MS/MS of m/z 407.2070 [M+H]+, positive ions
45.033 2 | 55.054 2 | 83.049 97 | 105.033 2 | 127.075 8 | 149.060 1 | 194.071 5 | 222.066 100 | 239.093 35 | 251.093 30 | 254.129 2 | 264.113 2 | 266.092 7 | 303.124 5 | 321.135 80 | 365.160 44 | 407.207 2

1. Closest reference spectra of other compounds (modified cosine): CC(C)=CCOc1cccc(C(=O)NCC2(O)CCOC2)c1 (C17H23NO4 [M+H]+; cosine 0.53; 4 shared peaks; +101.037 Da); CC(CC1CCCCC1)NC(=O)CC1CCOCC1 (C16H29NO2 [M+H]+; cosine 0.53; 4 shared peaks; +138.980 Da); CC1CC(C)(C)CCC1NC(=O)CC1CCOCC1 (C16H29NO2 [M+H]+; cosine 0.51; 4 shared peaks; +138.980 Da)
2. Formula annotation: C23H26N4O3
3. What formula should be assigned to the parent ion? C23H27N4O3+
4. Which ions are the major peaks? 321.135 C18H17N4O2+, 222.066 C13H8N3O+, 83.049 C5H7O+
5. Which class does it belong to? Piperidines
6. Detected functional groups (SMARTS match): amide, benzene ring, pyridine, piperidine, imidazole
7. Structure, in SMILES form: CC(C)n1c(-c2cccc(C(=O)N3CCC4(CC3)OCCO4)c2)nc2cccnc21
8. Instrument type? Orbitrap ID-X
9. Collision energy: NCE 45
